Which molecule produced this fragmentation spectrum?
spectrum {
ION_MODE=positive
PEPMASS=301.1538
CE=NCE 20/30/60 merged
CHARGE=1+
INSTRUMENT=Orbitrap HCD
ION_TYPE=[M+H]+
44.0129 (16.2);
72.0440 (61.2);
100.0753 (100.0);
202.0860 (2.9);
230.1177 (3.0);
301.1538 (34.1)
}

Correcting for [M+H]+, the parent compound comes out at 301.1538 - 1.0073 = 300.1465 Da.
Within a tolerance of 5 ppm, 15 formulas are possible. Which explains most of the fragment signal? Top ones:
C12H21ClN6O 0.0 ppm, 100%
C11H21N6O2P +0.5 ppm, 100%
C9H24N4O5S -0.7 ppm, 100%
C10H17FN8O2 +2.2 ppm, 100%
C17H20N2O3 -2.9 ppm, 100%
Result: C17H20N2O3 (-2.9 ppm, RDBE 9). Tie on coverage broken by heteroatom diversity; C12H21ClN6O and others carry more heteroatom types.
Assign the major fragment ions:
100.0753 C5H10NO+, loss of C12H11NO2
72.0440 C3H6NO+, loss of C14H15NO2
Interpreted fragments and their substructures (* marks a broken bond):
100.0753 *C(=O)N(CC)CC
Identity: 5-oxo-2,3-dihydro-1H,5H-pyrido[3,2,1-ij]quinolin-7-yl diethylcarbamate, C17H20N2O3, structure CCN(CC)C(=O)Oc1cc(=O)n2c3c(cccc13)CCC2.
